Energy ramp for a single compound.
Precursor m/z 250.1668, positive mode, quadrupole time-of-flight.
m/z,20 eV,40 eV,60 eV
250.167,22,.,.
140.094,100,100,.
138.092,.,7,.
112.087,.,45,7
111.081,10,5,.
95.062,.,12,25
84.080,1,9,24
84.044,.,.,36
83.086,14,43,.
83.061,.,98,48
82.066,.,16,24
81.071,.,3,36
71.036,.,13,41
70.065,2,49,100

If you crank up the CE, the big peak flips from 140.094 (C5H10N5+) to 70.065 (C4H8N+).
Give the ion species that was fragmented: [M+H]+. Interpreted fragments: 140.094 C5H10N5+; 84.080 C5H10N+; 84.044 C4H6NO+; 83.086 C6H11+; 82.066 C5H8N+; 81.071 C6H9+; 71.036 CH3N4+; 70.065 C4H8N+. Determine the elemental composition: C12H19N5O. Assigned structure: CC1(C)CC(C(=O)N2CCCC2c2nnn[nH]2)C1.
